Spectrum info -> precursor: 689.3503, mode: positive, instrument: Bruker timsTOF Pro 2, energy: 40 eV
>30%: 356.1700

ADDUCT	[2M+Na]+
FORMULA	C16H23N5O3
PRECURSOR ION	C32H46N10NaO6+
